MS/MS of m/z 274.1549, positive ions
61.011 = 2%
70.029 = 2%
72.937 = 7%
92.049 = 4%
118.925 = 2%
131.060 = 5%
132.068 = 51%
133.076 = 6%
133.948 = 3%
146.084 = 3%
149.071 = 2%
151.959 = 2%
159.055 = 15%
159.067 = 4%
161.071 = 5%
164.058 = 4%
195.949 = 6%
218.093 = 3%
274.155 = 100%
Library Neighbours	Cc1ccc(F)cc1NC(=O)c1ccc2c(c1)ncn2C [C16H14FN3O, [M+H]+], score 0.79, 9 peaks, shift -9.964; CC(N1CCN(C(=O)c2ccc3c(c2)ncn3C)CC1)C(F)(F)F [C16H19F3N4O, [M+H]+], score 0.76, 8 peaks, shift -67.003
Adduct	[M+H]+
Candidate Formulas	C15H19N3O2 (-0.4 ppm), C8H19N9S (-2.9 ppm), C10H19F4N3O (+4.4 ppm); 8 CHNOPSFCl formulas within 5 ppm
Formula	C15H19N3O2
Rdbe	8
Smiles	CCC1COCCN1C(=O)c1ccc2c(c1)ncn2C
Instrument	Orbitrap ID-X, MSn scans merged into one pseudo-MS2
Collision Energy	NCE 15/20/40/45/60 merged
